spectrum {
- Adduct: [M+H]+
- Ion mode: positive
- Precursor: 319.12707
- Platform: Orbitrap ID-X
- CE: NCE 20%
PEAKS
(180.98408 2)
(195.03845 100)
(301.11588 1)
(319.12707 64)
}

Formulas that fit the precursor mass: C7H17F3N8OS (-0.1 ppm), C17H19FN2OS (-1.3 ppm), C9H21ClF2N6S (-2.2 ppm), C11H19ClN6O3 (-2.9 ppm); 26 CHNOPSFCl formulas within 5 ppm
Composition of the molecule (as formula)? C17H19FN2OS
Sum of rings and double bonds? 9
Molecular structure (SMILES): O=C(CCC1CCCC1)Nc1nc(-c2ccc(F)cc2)cs1
